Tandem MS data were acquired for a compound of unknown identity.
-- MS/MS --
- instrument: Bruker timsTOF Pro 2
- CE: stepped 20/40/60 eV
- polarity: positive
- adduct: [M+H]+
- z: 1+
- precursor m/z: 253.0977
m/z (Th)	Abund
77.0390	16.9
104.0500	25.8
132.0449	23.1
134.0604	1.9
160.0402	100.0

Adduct [M+H]+ -> M = 253.0977 - 1.0073 = 252.0904 Da
19 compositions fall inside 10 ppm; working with C15H12N2O2 (+2.2 ppm; RDBE 11).
Key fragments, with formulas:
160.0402 C9H6NO2+, loss of C6H7N
132.0449 C8H6NO+, loss of C7H7NO
104.0500 C7H6N+, loss of C8H7NO2
77.0390 C6H5+, loss of C9H8N2O2; phenyl
Each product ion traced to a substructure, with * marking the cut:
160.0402 *C(=O)c1oc2ccccc2c1N
132.0449 *c1oc2ccccc2c1N
77.0390 *c1ccccc1
Conclusion: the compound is Nc1c(C(=O)Nc2ccccc2)oc2ccccc12, formula C15H12N2O2.
